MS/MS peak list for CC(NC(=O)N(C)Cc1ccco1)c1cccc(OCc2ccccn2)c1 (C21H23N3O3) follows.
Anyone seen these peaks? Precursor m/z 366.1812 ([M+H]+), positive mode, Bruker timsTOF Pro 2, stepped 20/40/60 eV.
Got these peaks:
large (30-100%): m/z 81.034; 92.050; 93.058; 212.108
medium (5-30%): m/z 183.069; 255.113; 292.134; 366.182
small (0-5%): m/z 200.083
Collision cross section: 179.1
